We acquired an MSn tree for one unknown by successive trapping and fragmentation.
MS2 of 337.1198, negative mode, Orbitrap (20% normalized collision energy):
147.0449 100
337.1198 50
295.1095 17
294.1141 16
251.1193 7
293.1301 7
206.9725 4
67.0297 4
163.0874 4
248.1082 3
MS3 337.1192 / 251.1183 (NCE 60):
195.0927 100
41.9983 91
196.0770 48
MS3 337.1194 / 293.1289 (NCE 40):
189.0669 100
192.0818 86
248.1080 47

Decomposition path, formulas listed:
C19H17N2O4-, minus C3H2O3 gives C16H15N2O-
C19H17N2O4-, minus CO2 gives C18H17N2O2-
- Which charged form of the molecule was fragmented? [M-H]-
- Candidate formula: C19H18N2O4
- In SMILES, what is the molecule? C(C)C(=O)Nc1ccc(NC(=O)CC2OC(=O)c3ccccc32)cc1
